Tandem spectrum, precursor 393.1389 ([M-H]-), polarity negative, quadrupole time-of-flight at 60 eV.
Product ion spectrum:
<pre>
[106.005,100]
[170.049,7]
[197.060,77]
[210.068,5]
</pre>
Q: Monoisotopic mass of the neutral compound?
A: 394.1463
Q: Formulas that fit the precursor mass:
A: C21H22N4O2S (-0.4 ppm), C11H20F2N10O2S (+0.6 ppm), C15H24ClF5N2O2 (+3.9 ppm), C15H27ClN4O4S (+5.1 ppm); 145 CHNOPSFCl formulas within 10 ppm
Q: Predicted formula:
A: C21H22N4O2S
Q: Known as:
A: 2-(4-methylphenyl)-5-{[2-(morpholin-4-yl)-2-(thiophen-2-yl)ethyl]amino}-1,3-oxazole-4-carbonitrile
Q: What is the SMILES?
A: Cc1ccc(-c2nc(C#N)c(NCC(c3cccs3)N3CCOCC3)o2)cc1
